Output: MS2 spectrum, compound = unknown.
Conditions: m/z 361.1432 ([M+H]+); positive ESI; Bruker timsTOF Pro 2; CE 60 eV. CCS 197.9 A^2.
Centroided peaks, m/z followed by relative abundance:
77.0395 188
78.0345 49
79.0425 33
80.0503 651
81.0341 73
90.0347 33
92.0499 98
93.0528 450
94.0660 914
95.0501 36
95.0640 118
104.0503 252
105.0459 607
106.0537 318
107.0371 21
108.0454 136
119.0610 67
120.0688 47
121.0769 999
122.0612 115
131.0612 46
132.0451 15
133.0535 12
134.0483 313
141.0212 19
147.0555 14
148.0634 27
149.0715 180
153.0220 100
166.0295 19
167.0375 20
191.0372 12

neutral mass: 360.1353
precursor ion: C18H22ClN4O2+
fragments: 153.0220 C7H6ClN2+; 149.0715 C8H9N2O+; 121.0769 C7H9N2+; 104.0503 C7H6N+; 94.0660 C6H8N+; 92.0499 C6H6N+; 80.0503 C5H6N+; 77.0395 C6H5+
diagnostic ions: 77.0395 = phenyl
formula: C18H21ClN4O2
rdbe: 10
groups: amide; aniline nitrogen; benzene ring; morpholine; pyrazole; aryl chloride
smiles: Cn1cc(C2CC2C(=O)Nc2cccc(Cl)c2N2CCOCC2)cn1
name: (1R,2R)-N-[3-chloro-2-(morpholin-4-yl)phenyl]-2-(1-methyl-1H-pyrazol-4-yl)cyclopropane-1-carboxamide
